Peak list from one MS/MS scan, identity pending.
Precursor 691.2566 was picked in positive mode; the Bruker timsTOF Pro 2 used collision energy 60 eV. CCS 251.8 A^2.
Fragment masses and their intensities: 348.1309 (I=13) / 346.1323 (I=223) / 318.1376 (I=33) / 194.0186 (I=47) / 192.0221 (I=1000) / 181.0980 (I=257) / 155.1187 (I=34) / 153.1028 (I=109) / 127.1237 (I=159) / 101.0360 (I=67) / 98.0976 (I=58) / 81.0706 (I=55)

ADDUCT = [2M+H]+
FORMULA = C18H20ClN3O2
SMILES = Cc1[nH]c2ccc(Cl)cc2c1C(=O)N1CC(=O)NC2CCCCC21
